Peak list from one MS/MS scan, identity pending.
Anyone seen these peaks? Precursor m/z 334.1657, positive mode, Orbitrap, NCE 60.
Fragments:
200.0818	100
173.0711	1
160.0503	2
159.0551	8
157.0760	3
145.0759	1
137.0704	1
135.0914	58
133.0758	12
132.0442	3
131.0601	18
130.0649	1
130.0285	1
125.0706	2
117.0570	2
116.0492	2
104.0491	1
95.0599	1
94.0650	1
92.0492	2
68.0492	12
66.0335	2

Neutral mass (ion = [M+H]+): 334.1657 - 1.0073 = 333.1584 Da.
How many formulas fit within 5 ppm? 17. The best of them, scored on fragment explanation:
C11H23N7O3S +0.3 ppm, 40%
C19H19N5O -1.6 ppm, 99%
C14H19F4N5 +2.3 ppm, 48%
C11H21ClFN9 -2.5 ppm, 88%
C13H24ClN5O3 +5.0 ppm, 34%
The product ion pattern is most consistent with C19H19N5O (mass error -1.6 ppm, RDBE 13).
Assign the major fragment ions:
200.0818 C11H10N3O+, loss of C8H10N2
159.0551 C9H7N2O+, loss of C10H13N3
135.0914 C8H11N2+, loss of C11H9N3O
133.0758 C8H9N2+, loss of C11H11N3O
132.0442 C8H6NO+, loss of C11H14N4
131.0601 C8H7N2+, loss of C11H13N3O
Matched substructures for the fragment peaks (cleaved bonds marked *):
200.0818 *C(=O)Nc1cc(C)nn1-c1ccccc1
159.0551 *C(=O)c1cc(C)nc(C2CC2)n1
135.0914 *c1cc(C)nc(C2CC2)n1
133.0758 *c1cc(C)nc(C2CC2)n1
Structure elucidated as Cc1cc(C(=O)Nc2cc(C)nn2-c2ccccc2)nc(C2CC2)n1; its formula is C19H19N5O.
